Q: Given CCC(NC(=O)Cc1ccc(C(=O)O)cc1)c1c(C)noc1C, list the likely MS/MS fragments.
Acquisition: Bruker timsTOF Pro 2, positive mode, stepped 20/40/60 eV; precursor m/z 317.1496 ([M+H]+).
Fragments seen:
minor [up to 5%] at m/z 135.0443 [C8H7O2+] / 107.0497 [C7H7O+] / 79.0547 [C6H7+].
moderate [5 to 30%] at m/z 317.1498 [C17H21N2O4+] / 119.0493 [C8H7O+] / 96.0812 [C6H10N+] / 95.0735 [C6H9N+] / 91.0548 [C7H7+] / 81.0580 [C5H7N+] / 80.0500 [C5H6N+].
major [over 30%] at m/z 299.1390 [C17H19N2O3+] / 138.0916 [C8H12NO+].
CCS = 168.2
